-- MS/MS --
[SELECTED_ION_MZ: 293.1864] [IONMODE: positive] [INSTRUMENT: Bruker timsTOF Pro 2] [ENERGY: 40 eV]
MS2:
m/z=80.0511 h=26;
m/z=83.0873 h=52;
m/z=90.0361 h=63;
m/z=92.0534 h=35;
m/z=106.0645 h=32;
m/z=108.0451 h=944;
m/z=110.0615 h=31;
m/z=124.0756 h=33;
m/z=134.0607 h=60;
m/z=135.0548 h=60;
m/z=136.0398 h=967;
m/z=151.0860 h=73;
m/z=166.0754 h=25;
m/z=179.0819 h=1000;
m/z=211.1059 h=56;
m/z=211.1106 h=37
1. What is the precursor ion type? [M+H]+
2. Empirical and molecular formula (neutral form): C16H24N2O3
3. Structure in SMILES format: COCCN(C(=O)c1cc(C)nc(O)c1)C1CCC(C)C1
